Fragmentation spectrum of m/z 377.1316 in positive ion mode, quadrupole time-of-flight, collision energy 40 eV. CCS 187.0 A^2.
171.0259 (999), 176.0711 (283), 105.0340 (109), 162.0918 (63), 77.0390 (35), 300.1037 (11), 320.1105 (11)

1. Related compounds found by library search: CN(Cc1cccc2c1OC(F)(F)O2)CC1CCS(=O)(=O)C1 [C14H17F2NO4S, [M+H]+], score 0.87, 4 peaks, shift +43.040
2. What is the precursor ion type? [M+H]+
3. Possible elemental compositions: C19H18F2N2O4 (+2.3 ppm), C30H16 (-2.3 ppm), C19H18F6O (-4.9 ppm), C14H24F4N2OS2 (-6.1 ppm); 132 CHNOPSFCl formulas within 10 ppm
4. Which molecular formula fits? C19H18F2N2O4
5. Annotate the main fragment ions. 176.0711 C10H10NO2+; 171.0259 C8H5F2O2+; 105.0340 C7H5O+; 77.0390 C6H5+
6. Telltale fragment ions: 77.0390 = phenyl
7. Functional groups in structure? amide; benzene ring; pyridine
8. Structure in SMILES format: CN(Cc1ccc2c(c1)OC(F)(F)O2)C(=O)c1cc2c([nH]c1=O)CCCC2
